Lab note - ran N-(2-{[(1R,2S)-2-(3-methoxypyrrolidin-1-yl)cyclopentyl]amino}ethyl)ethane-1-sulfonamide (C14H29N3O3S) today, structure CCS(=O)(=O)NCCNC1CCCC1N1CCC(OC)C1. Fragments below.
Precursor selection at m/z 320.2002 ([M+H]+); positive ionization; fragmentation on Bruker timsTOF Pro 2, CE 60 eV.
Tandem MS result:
LESS ABUNDANT (5-30%) | 70.066	81.069	97.089
ABUNDANT (30-100%) | 84.081	96.081	108.081	136.113	168.138
